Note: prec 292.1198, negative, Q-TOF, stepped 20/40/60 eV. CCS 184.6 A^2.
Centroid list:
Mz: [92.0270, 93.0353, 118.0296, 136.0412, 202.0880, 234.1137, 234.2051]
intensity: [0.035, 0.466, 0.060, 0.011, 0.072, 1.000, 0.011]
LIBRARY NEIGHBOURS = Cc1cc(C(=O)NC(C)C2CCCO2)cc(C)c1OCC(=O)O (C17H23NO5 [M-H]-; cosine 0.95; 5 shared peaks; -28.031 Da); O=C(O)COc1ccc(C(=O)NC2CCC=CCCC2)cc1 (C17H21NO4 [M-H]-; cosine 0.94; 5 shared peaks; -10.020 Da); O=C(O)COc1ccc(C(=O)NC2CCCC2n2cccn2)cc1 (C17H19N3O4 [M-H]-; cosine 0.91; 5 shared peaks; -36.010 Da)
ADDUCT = [M-H]-
NEUTRAL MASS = 293.1263
CANDIDATE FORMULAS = C12H20FNO6 (-1.3 ppm), C11H15F4N5 (+2.4 ppm), C15H19NO5 (+2.6 ppm); 23 CHNOPSFCl formulas within 10 ppm
FORMULA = C15H19NO5
SMILES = COC1CCCC1NC(=O)c1ccc(OCC(=O)O)cc1
